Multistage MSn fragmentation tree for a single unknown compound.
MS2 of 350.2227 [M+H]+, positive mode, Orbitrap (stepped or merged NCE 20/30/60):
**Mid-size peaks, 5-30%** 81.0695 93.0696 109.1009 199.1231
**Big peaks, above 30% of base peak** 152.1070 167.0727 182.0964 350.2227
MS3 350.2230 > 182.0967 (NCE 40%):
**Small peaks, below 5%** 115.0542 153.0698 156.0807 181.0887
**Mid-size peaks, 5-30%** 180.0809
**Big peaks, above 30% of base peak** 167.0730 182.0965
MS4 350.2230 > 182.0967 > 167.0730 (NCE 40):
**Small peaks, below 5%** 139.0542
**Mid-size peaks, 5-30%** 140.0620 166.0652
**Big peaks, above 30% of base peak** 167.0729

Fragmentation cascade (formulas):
C22H28N3O+ -(C9H16N2O)-> C13H12N+ -(CH3)-> C12H9N+
{"formula": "C22H27N3O", "smiles": "c1(-c2ccc(C(C)NC(=O)CC3CC4CCC(C3)N4)cc2)ccncc1"}
